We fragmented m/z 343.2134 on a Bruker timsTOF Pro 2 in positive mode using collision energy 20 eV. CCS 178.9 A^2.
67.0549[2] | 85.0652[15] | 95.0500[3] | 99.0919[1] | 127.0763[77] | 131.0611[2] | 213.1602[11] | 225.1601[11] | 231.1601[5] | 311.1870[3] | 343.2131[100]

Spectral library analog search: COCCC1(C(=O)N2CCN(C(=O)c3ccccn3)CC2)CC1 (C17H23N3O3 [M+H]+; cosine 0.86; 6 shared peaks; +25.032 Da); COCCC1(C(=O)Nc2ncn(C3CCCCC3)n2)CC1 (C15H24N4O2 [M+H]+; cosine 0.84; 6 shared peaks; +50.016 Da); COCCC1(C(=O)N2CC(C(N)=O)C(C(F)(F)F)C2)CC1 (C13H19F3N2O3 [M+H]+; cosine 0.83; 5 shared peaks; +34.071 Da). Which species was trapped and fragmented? [M+H]+. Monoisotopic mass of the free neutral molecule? 342.2056. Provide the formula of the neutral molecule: C19H26N4O2. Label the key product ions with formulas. 225.1601 C12H21N2O2+; 213.1602 C11H21N2O2+; 127.0763 C7H11O2+; 85.0652 C5H9O+. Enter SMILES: COCCC1(C(=O)N2CCN(Cc3nc4ccccc4[nH]3)CC2)CC1.
